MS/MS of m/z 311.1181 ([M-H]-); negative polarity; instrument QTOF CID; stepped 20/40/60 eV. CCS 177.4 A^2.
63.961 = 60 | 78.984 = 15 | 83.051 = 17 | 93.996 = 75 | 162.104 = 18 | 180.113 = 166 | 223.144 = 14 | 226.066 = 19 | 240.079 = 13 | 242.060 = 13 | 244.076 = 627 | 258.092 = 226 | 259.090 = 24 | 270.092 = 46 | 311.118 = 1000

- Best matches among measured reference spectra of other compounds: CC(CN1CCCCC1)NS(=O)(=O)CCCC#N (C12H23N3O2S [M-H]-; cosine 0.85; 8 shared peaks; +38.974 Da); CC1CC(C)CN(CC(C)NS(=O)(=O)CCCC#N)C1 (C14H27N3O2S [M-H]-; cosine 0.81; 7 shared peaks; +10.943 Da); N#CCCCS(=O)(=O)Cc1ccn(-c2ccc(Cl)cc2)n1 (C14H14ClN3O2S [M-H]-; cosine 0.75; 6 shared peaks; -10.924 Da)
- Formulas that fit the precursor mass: C13H20N4O3S (-0.8 ppm), C11H14F2N8O (-1.6 ppm), C20H21ClO (-8.7 ppm); 41 CHNOPSFCl formulas within 10 ppm
- What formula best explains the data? C13H20N4O3S
- Assign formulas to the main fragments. 270.092 C11H16N3O3S-; 258.092 C10H16N3O3S-; 244.076 C9H14N3O3S-; 180.113 C9H14N3O-; 93.996 CH4NO2S-; 63.961 O2S-
- Which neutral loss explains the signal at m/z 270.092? C2H3N
- Unsaturation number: 6
- What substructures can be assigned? nitrile; sulfonamide; pyrazole
- Suggested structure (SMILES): Cn1cc(C2OCCCC2NS(=O)(=O)CCCC#N)cn1
